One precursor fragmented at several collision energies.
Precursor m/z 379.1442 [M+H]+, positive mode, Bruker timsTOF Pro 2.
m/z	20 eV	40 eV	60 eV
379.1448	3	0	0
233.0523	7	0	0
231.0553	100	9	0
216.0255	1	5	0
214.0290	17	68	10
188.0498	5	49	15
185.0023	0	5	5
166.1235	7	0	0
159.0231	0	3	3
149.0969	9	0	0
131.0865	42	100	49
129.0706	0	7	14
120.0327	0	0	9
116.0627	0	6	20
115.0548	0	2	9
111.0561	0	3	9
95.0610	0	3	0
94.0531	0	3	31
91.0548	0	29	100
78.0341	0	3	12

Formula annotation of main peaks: 131.0865 C10H11+, 129.0706 C10H9+, 116.0627 C9H8+, 94.0531 C5H6N2+, 91.0548 C7H7+, 78.0341 C5H4N+. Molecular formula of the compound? C17H22N4O4S. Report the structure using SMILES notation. CNS(=O)(=O)c1ccc(NC(=O)NC(CCCO)c2ccccc2)nc1.
